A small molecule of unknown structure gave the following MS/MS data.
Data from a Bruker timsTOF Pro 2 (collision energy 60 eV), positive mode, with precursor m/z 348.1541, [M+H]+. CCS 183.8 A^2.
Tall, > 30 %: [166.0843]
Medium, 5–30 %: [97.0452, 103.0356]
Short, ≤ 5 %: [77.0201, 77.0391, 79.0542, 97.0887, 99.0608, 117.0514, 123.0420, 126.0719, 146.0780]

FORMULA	C15H20F3N3O3
GROUPS	ester, amide, methoxy, tertiary amine, piperidine, trifluoromethyl
SMILES	COC(=O)c1[nH]c(C)cc1NC(=O)CN1CCC(C(F)(F)F)CC1
